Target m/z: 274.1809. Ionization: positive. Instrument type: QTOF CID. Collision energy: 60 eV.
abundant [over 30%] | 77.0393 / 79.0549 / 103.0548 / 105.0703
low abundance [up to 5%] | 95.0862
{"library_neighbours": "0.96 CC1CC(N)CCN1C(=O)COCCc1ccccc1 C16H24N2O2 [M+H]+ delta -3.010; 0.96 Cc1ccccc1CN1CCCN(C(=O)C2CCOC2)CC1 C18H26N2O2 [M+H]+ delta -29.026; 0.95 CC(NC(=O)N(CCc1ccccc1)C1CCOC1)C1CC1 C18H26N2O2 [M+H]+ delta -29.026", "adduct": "[M+H]+", "candidate_formulas": "C14H24FNO3 (-1.5 ppm), C17H23NO2 (+2.7 ppm), C7H21F2N7O2 (+4.2 ppm), C12H23F4NO (+7.5 ppm), C10H20FN7O (+8.4 ppm); 8 CHNOPSFCl formulas within 10 ppm", "formula": "C17H23NO2", "groups": "carboxylic acid, tertiary amine, benzene ring, pyrrolidine", "smiles": "Cc1cccc(CN2C(C(=O)O)CC3CCCCC32)c1"}
